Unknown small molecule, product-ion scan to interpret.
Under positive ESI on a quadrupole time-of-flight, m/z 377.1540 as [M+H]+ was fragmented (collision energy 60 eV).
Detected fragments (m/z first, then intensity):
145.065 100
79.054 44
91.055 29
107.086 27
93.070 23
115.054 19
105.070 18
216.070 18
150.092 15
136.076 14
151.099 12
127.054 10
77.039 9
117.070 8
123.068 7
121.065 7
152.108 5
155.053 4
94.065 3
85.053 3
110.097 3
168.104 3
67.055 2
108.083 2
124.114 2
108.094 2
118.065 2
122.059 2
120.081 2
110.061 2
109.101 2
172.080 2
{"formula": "C19H24N2O4S", "smiles": "c1cccc2c(C)c(CNC(=O)N3CCCC4(CCS(=O)(=O)C4)C3)oc12"}
